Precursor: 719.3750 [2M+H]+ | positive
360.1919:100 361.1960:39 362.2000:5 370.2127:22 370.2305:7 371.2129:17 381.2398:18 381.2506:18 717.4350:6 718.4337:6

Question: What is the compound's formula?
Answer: C19H25N3O4
Question: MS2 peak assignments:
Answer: 360.1919 C19H26N3O4+
Question: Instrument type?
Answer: Bruker timsTOF Pro 2
Question: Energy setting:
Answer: 20 eV
Question: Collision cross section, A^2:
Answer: 265.0
